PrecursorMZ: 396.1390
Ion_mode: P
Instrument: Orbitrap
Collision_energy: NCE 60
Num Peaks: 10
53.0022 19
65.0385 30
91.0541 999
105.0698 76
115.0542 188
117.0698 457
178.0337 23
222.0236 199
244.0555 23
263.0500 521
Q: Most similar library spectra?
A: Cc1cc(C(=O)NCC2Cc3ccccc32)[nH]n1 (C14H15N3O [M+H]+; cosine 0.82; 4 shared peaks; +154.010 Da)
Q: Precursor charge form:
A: [M+H]+
Q: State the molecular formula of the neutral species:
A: C16H16F3N7O2
Q: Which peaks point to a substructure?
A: 91.0541 = benzyl/tropylium
Q: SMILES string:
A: Cc1nc(C(=O)NC(CO)Cc2ccccc2)nn1-c1n[nH]c(C(F)(F)F)n1
